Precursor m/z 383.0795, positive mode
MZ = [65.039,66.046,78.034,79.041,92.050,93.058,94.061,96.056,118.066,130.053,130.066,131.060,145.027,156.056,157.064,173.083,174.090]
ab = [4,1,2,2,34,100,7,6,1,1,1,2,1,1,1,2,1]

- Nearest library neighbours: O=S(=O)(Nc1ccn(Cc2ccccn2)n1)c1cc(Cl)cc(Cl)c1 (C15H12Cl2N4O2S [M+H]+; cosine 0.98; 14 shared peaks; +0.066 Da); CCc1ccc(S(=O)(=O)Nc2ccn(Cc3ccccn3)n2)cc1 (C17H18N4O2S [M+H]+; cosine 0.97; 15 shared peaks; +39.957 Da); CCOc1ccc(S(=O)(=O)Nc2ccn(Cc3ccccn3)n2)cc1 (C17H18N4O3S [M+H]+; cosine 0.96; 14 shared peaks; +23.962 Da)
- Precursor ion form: [M+H]+
- Elemental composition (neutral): C16H13F3N4O2S
- Precursor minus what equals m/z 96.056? C12H8F3NO2S
- Output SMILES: O=S(=O)(Nc1ccn(Cc2ccccn2)n1)c1ccccc1C(F)(F)F
- Instrument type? Bruker timsTOF Pro 2
- Collision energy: 60 eV
- CCS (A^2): 173.7
